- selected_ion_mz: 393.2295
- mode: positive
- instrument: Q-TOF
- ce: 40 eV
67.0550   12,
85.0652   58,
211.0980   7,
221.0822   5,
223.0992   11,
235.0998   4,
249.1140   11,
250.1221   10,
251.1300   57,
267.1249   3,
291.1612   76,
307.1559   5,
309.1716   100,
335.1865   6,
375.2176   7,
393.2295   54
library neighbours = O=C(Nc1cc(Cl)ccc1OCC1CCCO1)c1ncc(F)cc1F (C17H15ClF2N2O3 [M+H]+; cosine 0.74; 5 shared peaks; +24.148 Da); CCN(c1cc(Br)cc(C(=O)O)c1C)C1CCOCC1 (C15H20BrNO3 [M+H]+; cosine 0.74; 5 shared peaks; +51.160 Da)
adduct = [M+H]+
formula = C23H28N4O2
fragments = 309.1716 C18H21N4O+; 291.1612 C18H19N4+; 251.1300 C15H15N4+; 85.0652 C5H9O+; 67.0550 C5H7+
smiles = CC1CN(c2nnc(-c3cccc4ccccc34)n2CC2CCCO2)CC(C)O1
name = (2R,6S)-2,6-dimethyl-4-[5-(naphthalen-1-yl)-4-[(oxolan-2-yl)methyl]-4H-1,2,4-triazol-3-yl]morpholine
